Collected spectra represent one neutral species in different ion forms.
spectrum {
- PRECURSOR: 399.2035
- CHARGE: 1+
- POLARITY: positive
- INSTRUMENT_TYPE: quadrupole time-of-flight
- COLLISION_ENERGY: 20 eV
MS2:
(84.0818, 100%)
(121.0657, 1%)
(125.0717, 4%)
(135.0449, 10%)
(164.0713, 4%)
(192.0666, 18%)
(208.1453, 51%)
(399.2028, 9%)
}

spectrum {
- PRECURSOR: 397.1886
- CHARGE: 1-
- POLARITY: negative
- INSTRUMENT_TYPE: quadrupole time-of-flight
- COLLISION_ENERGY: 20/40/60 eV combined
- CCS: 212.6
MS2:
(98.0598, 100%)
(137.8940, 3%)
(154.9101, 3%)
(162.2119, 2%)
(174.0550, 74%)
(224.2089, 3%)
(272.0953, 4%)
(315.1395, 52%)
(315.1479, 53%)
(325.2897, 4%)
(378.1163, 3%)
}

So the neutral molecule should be 398.1962 from 399.2035 as [M+H]+, 398.1959 from 397.1886 as [M-H]-.
1. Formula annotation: C21H26N4O4
2. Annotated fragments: from the [M-H]- precursor, 315.1479 C16H19N4O3-; 174.0550 C10H8NO2-; 98.0598 C5H8NO-
3. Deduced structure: COc1cccc(C(=O)NCC(=O)N2CCCCC2c2nnc(C3CCC3)o2)c1
